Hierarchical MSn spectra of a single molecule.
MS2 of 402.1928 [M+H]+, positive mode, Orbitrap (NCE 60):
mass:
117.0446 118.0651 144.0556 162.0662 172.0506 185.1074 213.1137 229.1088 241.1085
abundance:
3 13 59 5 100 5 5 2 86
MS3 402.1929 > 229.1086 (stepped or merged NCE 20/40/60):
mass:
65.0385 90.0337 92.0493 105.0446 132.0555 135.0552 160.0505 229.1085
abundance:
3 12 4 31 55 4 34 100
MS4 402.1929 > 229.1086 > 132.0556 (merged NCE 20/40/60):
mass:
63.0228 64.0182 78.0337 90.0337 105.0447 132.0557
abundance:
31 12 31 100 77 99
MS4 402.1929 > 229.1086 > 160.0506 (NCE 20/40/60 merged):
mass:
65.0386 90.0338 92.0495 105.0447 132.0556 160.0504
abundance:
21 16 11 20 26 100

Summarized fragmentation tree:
C23H24N5O2+ -(C11H11NO)-> C12H13N4O+
Formula	C23H23N5O2
Smiles	CCCc1nnc2c(=O)n(CC(=O)N3CCCc4ccccc43)c3ccccc3n12
